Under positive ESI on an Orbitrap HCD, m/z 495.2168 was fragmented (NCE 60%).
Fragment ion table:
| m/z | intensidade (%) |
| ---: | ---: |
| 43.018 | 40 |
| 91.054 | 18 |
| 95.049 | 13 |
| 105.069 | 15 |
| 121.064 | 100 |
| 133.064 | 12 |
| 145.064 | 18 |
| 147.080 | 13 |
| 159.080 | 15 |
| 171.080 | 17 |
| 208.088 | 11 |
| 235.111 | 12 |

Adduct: [M+H]+. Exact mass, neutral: 494.2116. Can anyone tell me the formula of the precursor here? C26H33F2O7+. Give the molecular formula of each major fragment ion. 145.064 C10H9O+; 121.064 C8H9O+; 43.018 C2H3O+. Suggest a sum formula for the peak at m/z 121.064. C8H9O+. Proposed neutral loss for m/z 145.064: C16H24F2O6. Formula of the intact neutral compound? C26H32F2O7. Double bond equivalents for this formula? 10. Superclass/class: Steroids and steroid derivatives / Pregnane steroids. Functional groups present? ester; ketone; alcohol; steroid-type tetracycle. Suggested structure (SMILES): CC(=O)OCC(=O)C12OC(C)(C)OC1CC1C3CC(F)C4=CC(=O)C=CC4(C)C3(F)C(O)CC12C. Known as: fluocinonide.
